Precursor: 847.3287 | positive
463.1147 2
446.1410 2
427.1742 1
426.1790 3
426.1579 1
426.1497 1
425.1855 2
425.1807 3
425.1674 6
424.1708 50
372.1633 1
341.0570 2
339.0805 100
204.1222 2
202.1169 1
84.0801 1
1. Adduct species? [2M+H]+
2. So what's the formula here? C23H25N3O3S
3. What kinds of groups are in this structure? amide; lactam; thioether; benzene ring; piperidine
4. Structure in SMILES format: O=C1CCSc2ccc(C(=O)NCc3ccc(C(=O)N4CCCCC4)cc3)cc2N1
5. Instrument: Bruker timsTOF Pro 2
6. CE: 60 eV
7. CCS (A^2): 277.1
